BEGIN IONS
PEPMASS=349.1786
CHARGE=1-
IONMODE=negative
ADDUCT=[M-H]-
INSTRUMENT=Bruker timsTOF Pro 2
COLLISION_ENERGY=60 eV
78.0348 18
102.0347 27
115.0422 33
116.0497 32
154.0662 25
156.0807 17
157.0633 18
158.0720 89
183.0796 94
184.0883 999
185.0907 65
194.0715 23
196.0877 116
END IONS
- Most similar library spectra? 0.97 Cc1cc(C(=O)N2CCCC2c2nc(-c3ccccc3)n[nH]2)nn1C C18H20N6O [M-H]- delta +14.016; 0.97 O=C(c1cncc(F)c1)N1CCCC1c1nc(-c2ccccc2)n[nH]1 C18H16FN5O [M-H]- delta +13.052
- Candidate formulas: C19H22N6O (+1.0 ppm), C16H26N6OS (-8.6 ppm), C18H29ClF2O2 (+9.9 ppm); 45 CHNOPSFCl formulas within 10 ppm
- Write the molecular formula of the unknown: C19H22N6O
- Which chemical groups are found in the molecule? amide, benzene ring, pyrrolidine, pyrazole
- Structure, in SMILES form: CCc1nn(C)cc1C(=O)N1CCCC1c1nc(-c2ccccc2)n[nH]1
